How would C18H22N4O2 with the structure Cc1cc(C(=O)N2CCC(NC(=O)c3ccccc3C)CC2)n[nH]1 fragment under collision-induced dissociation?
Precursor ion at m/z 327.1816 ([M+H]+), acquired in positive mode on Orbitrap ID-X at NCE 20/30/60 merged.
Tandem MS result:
pico 84.0805 intens. 6 [C5H10N+]
pico 91.0538 intens. 42 [C7H7+]
pico 109.0392 intens. 5 [C5H5N2O+]
pico 109.0644 intens. 14
pico 119.0488 intens. 100 [C8H7O+]
pico 127.0498 intens. 18
pico 191.1289 intens. 7 [C10H15N4+]
pico 327.1820 intens. 7 [C18H23N4O2+]
